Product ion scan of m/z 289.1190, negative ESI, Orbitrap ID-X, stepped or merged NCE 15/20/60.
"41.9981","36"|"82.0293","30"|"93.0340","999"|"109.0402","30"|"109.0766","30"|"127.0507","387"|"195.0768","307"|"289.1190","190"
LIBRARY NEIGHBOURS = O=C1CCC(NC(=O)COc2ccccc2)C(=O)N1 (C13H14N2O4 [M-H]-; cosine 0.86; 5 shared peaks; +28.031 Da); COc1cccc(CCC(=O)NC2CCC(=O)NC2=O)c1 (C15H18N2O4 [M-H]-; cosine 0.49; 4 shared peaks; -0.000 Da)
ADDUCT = [M-H]-
NEUTRAL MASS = 290.1267
CANDIDATE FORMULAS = C15H18N2O4 (-1.3 ppm), C9H19N6O3P (+2.2 ppm), C16H19FN2S (+3.4 ppm); 15 CHNOPSFCl formulas within 5 ppm
FORMULA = C15H18N2O4
SMILES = O=C1CCC(NC(=O)CCCOc2ccccc2)C(=O)N1
